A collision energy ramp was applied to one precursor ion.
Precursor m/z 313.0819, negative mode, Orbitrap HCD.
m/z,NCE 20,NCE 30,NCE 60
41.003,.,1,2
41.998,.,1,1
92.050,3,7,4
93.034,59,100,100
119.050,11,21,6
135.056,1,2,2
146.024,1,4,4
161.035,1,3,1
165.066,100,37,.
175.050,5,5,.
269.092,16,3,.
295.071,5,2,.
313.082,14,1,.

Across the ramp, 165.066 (C8H9N2O2-) is the base peak at the low end and 93.034 (C6H5O-) at the high end.
adduct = [M-H]-
fragments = 269.092 C15H13N2O3-; 165.066 C8H9N2O2-; 119.050 C8H7O-; 93.034 C6H5O-
formula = C16H14N2O5
smiles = O=C(COc1ccccc1)NNC(=O)c1ccccc1C(=O)O
name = 2-{[2-(phenoxyacetyl)hydrazino]carbonyl}benzoic acid
